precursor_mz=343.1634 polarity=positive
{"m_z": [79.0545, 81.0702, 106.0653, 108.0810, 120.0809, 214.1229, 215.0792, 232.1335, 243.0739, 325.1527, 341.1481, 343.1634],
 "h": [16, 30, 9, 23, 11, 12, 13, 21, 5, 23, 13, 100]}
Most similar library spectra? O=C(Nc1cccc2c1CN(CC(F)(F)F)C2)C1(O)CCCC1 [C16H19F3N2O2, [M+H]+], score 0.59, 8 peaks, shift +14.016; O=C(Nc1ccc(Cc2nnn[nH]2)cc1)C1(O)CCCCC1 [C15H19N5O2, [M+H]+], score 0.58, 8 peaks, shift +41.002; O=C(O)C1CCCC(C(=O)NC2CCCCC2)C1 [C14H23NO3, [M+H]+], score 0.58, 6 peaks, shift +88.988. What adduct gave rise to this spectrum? [M+H]+. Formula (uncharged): C17H21F3N2O2. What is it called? 4-hydroxy-N-[2-(2,2,2-trifluoroethyl)-2,3-dihydro-1H-isoindol-4-yl]cyclohexane-1-carboxamide. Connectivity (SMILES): O=C(Nc1cccc2c1CN(CC(F)(F)F)C2)C1CCC(O)CC1. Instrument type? Bruker timsTOF Pro 2. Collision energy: stepped 20/40/60 eV. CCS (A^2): 183.1.
